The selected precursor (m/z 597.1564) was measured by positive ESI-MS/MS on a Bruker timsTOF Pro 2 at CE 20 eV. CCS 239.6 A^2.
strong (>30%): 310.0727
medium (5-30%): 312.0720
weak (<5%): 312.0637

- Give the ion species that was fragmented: [2M+Na]+
- What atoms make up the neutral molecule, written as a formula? C12H17NO5S
- What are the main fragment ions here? 310.0727 C12H17NNaO5S+
- Count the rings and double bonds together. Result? 5
